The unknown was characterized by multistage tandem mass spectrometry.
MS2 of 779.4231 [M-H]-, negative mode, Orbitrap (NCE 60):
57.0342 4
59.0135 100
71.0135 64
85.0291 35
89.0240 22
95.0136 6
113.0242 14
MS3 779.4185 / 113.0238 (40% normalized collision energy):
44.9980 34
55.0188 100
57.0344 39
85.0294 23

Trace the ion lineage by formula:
C41H63O14-, minus C36H58O11 gives C5H5O3-
- What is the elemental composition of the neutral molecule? C41H64O14
- Resolved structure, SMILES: CC1(C)CCC2(C(=O)O)CCC3(C)C(=CCC4C5(C)CCC(OC6OC(C(=O)O)C(OC7OCC(O)C(O)C7O)C(O)C6O)C(C)(C)C5CCC43C)C2C1O
